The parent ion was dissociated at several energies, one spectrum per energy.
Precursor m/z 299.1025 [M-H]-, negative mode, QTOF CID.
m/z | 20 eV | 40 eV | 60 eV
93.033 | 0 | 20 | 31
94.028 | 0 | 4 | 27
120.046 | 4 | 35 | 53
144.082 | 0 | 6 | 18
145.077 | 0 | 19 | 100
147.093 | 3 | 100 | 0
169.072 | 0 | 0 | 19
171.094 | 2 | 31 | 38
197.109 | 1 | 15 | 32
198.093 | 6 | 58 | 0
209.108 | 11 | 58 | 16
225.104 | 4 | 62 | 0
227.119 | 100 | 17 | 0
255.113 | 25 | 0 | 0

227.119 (C14H15N2O-) dominates at low energy and 145.077 (C9H9N2-) at high energy.
Question: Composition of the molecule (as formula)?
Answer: C16H16N2O4
Question: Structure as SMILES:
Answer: n1cc(C)c(C)cc1C(=O)N1CCc2occc2C1C(=O)O
